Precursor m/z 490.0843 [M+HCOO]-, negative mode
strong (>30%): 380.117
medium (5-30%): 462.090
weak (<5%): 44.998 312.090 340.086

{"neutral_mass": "445.0863", "formula": "C21H20ClN3O4S", "fragments": "380.117 C21H19ClN3O2-", "smiles": "CC1CS(=O)(=O)N(c2ccc(C(=O)NCCc3c[nH]c4ccccc34)c(Cl)c2)C1=O", "instrument": "Orbitrap ID-X", "collision_energy": "NCE 20"}
